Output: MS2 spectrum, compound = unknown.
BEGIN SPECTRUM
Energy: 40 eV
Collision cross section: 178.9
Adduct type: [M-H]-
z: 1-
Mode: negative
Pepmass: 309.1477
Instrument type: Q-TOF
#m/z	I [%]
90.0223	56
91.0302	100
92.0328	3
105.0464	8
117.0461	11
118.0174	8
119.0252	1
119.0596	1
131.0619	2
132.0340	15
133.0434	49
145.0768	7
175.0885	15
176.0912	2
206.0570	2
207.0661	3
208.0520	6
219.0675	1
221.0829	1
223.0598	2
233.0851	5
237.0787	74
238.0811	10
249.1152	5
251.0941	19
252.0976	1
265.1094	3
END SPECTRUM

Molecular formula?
C16H18N6O
Any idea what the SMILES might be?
C(CC)Nc1ccccc1NC(=O)c1cnc2c(c1)nnn2C
Putative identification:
3-methyl-N-[2-(propylamino)phenyl]-3H-[1,2,3]triazolo[4,5-b]pyridine-6-carboxamide
